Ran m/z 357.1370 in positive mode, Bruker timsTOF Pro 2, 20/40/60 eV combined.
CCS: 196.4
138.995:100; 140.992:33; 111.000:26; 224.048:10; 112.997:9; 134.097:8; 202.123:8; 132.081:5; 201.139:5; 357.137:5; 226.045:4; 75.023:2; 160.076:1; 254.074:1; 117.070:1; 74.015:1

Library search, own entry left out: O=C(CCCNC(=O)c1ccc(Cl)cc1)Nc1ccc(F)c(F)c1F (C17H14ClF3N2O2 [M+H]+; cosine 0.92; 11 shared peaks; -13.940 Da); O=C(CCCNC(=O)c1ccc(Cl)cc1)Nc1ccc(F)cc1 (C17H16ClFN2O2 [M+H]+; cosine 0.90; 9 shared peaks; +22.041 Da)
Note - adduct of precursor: [M+H]+
Which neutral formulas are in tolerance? C20H21ClN2O2 (+1.6 ppm), C15H22Cl2N6 (+4.0 ppm), C16H25N2O3PS (-7.4 ppm); 81 CHNOPSFCl formulas within 10 ppm
Elemental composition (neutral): C20H21ClN2O2
Peak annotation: 224.048 C11H11ClNO2+; 202.123 C13H16NO+; 201.139 C13H17N2+; 138.995 C7H4ClO+; 134.097 C9H12N+; 132.081 C9H10N+; 111.000 C6H4Cl+
Unsaturation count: 11
Groups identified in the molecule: amide; benzene ring; aryl chloride
Annotated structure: O=C(CCCNC(=O)c1ccc(Cl)cc1)Nc1ccc2c(c1)CCC2
Known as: 4-[(4-chlorophenyl)formamido]-N-(2,3-dihydro-1H-inden-5-yl)butanamide
